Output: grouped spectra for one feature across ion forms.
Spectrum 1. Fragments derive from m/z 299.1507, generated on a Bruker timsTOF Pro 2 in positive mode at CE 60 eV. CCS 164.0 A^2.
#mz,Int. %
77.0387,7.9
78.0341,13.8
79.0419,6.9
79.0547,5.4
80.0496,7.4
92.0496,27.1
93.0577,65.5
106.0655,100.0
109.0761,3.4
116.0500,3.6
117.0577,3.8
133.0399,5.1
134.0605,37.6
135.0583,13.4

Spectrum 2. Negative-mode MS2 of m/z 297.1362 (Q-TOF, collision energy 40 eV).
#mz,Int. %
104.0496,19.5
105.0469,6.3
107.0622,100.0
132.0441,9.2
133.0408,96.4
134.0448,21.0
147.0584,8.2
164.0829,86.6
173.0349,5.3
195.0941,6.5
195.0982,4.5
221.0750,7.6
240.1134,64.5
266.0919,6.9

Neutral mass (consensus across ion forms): 298.1434 from 299.1507 as [M+H]+; 298.1435 from 297.1362 as [M-H]-
{"formula": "C16H18N4O2", "fragments": "from the [M-H]- precursor, 240.1134 C14H14N3O-, 164.0829 C8H10N3O-, 133.0408 C7H5N2O-, 107.0622 C6H7N2-, 104.0496 C7H6N-", "smiles": "CNC(=O)Nc1ccc(NC(=O)CCc2cccnc2)cc1"}
